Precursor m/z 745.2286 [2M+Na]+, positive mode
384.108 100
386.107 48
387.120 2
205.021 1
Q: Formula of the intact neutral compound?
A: C18H20ClN3O3
Q: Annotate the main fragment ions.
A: 384.108 C18H20ClN3NaO3+
Q: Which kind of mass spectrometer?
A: Bruker timsTOF Pro 2
Q: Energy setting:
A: 60 eV
Q: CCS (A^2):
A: 285.9
